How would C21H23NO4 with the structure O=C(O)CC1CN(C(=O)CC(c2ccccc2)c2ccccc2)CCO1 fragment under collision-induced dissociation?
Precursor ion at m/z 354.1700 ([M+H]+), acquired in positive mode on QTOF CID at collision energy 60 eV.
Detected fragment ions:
{"mzs": [86.0613,88.0403,128.0717,141.0707,151.0550,152.0627,165.0709,167.0862],
 "intensities": [7,3,2,4,8,98,100,91],
 "label": ["C4H8NO+","C3H6NO2+","C6H10NO2+","","","","C13H9+","C13H11+"]}
Ion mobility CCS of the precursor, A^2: 184.3
